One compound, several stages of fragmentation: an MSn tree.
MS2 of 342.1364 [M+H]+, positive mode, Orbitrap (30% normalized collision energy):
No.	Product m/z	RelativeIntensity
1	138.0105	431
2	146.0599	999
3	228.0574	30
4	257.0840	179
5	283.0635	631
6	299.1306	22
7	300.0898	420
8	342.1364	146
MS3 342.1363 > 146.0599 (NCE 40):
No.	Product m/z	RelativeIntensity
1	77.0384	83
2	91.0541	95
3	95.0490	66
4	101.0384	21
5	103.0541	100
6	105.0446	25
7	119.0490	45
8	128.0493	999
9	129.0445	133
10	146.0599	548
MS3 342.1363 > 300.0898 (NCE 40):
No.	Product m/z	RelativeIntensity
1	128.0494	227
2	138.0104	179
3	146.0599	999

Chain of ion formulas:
C19H21ClN3O+ -(C10H13ClN2)-> C9H8NO+
C19H21ClN3O+ -(C3H6)-> C16H15ClN3O+
Formula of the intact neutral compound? C19H20ClN3O
Identify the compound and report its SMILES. CC(C)NC(=O)N1CC(c2ccccc2)C(c2ccc(Cl)cc2)=N1
